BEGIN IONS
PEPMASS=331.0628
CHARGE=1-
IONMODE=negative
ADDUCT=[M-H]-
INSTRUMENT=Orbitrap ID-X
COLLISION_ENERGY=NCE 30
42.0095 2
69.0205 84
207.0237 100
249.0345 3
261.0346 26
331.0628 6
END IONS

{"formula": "C13H12N6O3S", "smiles": "C(Cn1cnnn1)C(=O)Nc1nc2ccc(C(=O)OC)cc2s1"}
